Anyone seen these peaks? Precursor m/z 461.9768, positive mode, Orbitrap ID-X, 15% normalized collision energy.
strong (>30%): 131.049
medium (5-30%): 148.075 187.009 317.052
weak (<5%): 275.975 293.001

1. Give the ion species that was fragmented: [M+H]+
2. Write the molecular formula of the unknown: C18H15Cl4N3OS
3. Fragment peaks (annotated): 187.009 C7H8ClN2S+, 148.075 C9H10NO+, 131.049 C9H7O+
4. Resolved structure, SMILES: S=C(Nc1ccc(Cl)cc1)NC(NC(=O)C=Cc1ccccc1)C(Cl)(Cl)Cl
